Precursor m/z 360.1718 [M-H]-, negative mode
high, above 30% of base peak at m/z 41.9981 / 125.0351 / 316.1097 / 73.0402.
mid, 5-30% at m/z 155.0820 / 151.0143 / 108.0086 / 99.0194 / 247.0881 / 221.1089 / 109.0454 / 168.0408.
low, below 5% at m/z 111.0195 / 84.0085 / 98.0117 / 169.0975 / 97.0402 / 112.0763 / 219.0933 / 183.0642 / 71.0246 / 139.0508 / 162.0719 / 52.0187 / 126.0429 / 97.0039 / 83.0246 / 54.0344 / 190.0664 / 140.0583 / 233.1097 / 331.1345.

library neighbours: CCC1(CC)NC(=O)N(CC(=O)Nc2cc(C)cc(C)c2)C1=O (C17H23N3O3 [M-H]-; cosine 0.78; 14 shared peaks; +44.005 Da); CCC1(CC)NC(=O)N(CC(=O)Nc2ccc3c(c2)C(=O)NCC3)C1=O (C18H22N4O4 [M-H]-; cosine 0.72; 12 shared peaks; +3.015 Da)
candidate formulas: C22H23N3O2 (+0.1 ppm), C19H24FN3O3 (-3.0 ppm), C9H28ClN9O2S (+4.3 ppm), C10H27N5O9 (-5.0 ppm); 29 CHNOPSFCl formulas within 5 ppm
formula: C19H24FN3O3
smiles: CCC1(CC)NC(=O)N(CC(=O)NC2CCCc3ccc(F)cc32)C1=O
instrument: Orbitrap ID-X
collision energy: NCE 60%
